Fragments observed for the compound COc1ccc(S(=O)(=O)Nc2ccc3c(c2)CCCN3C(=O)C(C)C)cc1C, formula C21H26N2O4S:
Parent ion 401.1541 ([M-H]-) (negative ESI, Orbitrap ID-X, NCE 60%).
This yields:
110.060 = 0.14
122.037 = 0.08
185.027 = 0.17
224.107 = 0.17
251.118 = 1.00
252.126 = 0.05
267.125 = 0.10
279.113 = 0.13
282.149 = 0.08
295.157 = 0.05
321.160 = 0.10
322.168 = 0.23
